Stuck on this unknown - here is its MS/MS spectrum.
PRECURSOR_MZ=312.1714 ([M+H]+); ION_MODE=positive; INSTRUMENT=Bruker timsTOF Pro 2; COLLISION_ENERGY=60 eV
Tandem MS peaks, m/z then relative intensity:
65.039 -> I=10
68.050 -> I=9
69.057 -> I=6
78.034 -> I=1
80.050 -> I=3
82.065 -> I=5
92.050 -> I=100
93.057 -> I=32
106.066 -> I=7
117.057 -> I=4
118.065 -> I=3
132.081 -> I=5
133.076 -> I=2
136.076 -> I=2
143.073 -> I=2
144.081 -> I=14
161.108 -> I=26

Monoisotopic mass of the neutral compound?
311.1634
State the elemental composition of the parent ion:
C18H22N3O2+
Identify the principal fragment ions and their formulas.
161.108 C10H13N2+; 144.081 C10H10N+; 93.057 C6H7N+; 92.050 C6H6N+; 65.039 C5H5+
Any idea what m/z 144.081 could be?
C10H10N+
Loss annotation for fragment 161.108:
C8H9NO2
Give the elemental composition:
C18H21N3O2
Sum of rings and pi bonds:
10
Functional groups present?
amide; methoxy; tertiary amine; benzene ring; pyridine; pyrrolidine
Write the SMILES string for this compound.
COc1ccc(NC(=O)C2CCCN2Cc2ccccn2)cc1
